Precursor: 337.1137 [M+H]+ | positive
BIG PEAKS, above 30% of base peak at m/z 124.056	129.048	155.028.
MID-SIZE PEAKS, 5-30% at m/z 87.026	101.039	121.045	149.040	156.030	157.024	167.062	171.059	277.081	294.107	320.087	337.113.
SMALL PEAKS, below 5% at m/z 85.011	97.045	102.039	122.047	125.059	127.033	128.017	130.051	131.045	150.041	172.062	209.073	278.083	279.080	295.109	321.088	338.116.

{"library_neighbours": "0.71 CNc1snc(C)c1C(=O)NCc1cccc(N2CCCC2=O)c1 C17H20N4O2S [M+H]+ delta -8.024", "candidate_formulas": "C14H16N4O6 (-1.7 ppm), C15H17FN4O2S (+2.4 ppm), C20H14F2N2O (-3.0 ppm), C12H16ClF3N6 (-3.8 ppm), C13H16F4N4S (+9.6 ppm); 85 CHNOPSFCl formulas within 10 ppm", "formula": "C15H17FN4O2S", "precursor_ion": "C15H18FN4O2S+", "smiles": "Cc1nc(NC(=O)CC(NC(N)=O)c2ccccc2F)sc1C", "instrument": "Bruker timsTOF Pro 2", "collision_energy": "20/40/60 eV combined", "ccs": "178.4"}
